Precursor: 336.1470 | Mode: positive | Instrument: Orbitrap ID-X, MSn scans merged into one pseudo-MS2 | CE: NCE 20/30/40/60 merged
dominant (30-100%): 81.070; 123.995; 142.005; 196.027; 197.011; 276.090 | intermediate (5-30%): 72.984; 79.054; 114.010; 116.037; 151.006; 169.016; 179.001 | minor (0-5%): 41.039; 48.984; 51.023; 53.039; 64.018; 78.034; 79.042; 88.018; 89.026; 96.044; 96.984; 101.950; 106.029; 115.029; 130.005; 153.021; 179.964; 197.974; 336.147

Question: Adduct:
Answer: [M+H]+
Question: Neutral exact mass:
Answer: 335.1401
Question: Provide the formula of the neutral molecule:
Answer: C17H22ClN3O2
Question: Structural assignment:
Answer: CC(C)OC1CCC(NC(=O)c2ncc3cc(Cl)ccn23)CC1
